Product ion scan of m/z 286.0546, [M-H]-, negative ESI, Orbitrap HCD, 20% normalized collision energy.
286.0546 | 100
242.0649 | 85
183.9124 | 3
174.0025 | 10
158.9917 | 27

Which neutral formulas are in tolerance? C7H15ClFN5O2S (-0.1 ppm), C15H11ClFN3 (-2.4 ppm), C12H14FNO4S (-3.1 ppm); 18 CHNOPSFCl formulas within 5 ppm
Neutral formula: C12H14FNO4S
Which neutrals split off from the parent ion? CO2 (carbon dioxide) to 242.0649
Which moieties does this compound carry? carboxylic acid; sulfonamide; benzene ring; piperidine; aryl fluoride
Structure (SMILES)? O=C(O)C1CCN(S(=O)(=O)c2ccc(F)cc2)CC1
Molecule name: 1-[(4-fluorophenyl)sulfonyl]-4-piperidinecarboxylic acid
